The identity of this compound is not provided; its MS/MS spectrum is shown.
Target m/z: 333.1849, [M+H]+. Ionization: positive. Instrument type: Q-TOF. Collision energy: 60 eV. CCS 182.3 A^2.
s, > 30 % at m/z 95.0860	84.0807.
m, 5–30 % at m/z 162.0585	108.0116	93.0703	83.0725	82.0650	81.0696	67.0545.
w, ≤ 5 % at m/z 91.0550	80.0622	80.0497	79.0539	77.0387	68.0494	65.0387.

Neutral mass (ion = [M+H]+): 333.1849 - 1.0073 = 332.1776 Da.
Accurate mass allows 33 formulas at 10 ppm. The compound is C15H28N2O4S (+1.9 ppm, 3 rings plus double bonds).
Sub-formulas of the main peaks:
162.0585 C6H12NO2S+, loss of C9H17NO2
108.0116 C2H6NO2S+, loss of C13H23NO2
95.0860 C7H11+, loss of C8H18N2O4S
84.0807 C5H10N+, loss of C10H19NO4S; tetrahydropyridinium (piperidine type)
67.0545 C5H7+, loss of C10H22N2O4S
Here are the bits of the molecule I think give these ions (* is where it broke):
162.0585 *C1CCN(S(C)(=O)=O)CC1
95.0860 *CC1(*)CCCCC1
84.0807 *C1CCN(*)CC1
67.0545 *CCCCC*
Formula C15H28N2O4S - structure C1CCC(O)(CC(=O)N(C)C2CCN(S(C)(=O)=O)CC2)CC1.
